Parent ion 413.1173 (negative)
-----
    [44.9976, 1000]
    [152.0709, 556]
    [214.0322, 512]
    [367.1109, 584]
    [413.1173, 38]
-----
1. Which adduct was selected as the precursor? [M+HCOO]-
2. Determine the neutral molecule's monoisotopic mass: 368.1195
3. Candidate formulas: C12H21F5N2O3S (-0.6 ppm), C20H20N2O3S (-1.0 ppm), C14H21N6O2PS (+1.8 ppm), C10H16ClF3N10 (-2.5 ppm), C14H25ClN2O5S (+5.0 ppm); 58 CHNOPSFCl formulas within 5 ppm
4. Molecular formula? C20H20N2O3S
5. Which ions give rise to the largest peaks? 367.1109 C20H19N2O3S-, 214.0322 C12H8NOS-, 152.0709 C8H10NO2-
6. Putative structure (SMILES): c1cc(-c2ccccc2CNC(=O)Nc2cc(OC)cc(OC)c2)cs1
7. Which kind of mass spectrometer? Orbitrap ID-X
8. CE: 15% (normalized)
